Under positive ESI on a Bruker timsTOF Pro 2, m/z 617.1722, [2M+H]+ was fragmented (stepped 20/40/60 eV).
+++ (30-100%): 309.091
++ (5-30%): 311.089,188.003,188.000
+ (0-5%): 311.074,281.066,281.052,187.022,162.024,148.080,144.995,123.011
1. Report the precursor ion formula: C28H33N4O8S2+
2. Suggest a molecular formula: C14H16N2O4S
3. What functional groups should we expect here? amide; sulfonamide; benzene ring; furan
4. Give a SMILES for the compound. CCc1ccc(NC(=O)c2cc(S(N)(=O)=O)c(C)o2)cc1
